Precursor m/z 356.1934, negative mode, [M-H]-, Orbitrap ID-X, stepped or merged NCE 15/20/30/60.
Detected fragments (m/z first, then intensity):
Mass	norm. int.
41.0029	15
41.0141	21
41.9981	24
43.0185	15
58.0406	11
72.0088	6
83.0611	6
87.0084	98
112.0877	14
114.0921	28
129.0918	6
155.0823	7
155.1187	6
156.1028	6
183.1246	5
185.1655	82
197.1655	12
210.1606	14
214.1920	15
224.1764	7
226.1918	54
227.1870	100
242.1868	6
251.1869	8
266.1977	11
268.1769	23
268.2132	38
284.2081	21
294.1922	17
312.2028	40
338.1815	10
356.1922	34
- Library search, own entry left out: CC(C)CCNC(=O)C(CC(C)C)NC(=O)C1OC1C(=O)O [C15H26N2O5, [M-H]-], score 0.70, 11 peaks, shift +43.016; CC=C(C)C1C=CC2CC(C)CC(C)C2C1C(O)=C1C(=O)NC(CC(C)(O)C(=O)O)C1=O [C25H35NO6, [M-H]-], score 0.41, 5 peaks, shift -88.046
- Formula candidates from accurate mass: C15H27N5O5 (-1.5 ppm), C16H28FN5OS (+2.3 ppm), C16H31N5S2 (-4.0 ppm); 17 CHNOPSFCl formulas within 5 ppm
- What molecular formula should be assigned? C15H27N5O5
- Annotated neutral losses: CO2 (carbon dioxide) to 312.2028
- What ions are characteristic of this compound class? 41.9981 = cyanate
- How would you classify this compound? Oxirane carboxylic acids and derivatives
- Translate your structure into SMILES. C(=O)(NCCCCN=C(N)N)C(CC(C)C)NC(=O)C1OC1C(=O)O
